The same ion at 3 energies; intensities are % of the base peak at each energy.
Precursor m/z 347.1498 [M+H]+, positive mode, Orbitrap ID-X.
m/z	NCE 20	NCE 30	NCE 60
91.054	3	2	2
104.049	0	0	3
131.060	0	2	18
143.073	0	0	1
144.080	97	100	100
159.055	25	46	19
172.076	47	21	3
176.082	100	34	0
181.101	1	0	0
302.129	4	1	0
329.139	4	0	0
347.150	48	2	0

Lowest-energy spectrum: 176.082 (C9H10N3O+) on top. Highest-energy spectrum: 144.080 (C10H10N+) on top.
Annotate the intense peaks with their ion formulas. 176.082 C9H10N3O+; 172.076 C11H10NO+; 159.055 C9H7N2O+; 144.080 C10H10N+; 131.060 C8H7N2+
Elemental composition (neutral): C20H18N4O2
Structure, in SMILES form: Cn1cc(CC(=O)NCc2nccnc2-c2ccco2)c2ccccc21
